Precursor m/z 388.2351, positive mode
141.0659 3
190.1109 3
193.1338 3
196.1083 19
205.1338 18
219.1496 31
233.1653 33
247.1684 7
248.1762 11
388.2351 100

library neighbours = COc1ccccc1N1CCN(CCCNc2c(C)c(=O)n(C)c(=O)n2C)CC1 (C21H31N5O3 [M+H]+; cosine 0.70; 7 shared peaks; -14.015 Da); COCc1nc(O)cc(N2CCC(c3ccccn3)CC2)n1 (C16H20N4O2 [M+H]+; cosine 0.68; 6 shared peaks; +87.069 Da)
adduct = [M+H]+
formula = C20H29N5O3
class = Piperazines
smiles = COc1ccccc1N1CCN(CCCNc2cc(=O)n(C)c(=O)n2C)CC1
name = urapidil
instrument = Orbitrap ID-X
collision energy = 20% (normalized)
